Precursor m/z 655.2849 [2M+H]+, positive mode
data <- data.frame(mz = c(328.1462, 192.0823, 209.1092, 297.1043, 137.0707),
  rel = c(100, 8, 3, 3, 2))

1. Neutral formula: C18H18FN3O2
2. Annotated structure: CN1C(=O)CC(NC(=O)Cc2cccnc2)C1c1ccc(F)cc1
3. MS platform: Bruker timsTOF Pro 2
4. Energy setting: 40 eV
5. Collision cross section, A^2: 250.7
